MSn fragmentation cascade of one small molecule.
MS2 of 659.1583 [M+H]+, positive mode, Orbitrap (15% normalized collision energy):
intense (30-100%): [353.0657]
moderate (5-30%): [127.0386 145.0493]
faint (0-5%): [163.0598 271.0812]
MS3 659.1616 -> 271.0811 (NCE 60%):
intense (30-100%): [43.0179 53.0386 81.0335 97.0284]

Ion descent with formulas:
C31H31O16+ -(C19H16O9)-> C12H15O7+
What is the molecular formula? C31H30O16. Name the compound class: Coumarin glycosides. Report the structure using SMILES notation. COc1cc2cc(Oc3ccc4ccc(=O)oc4c3)c(=O)oc2cc1OC1OC(COC(=O)CC(C)(O)CC(=O)O)C(O)C(O)C1O. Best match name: HY-N8128.
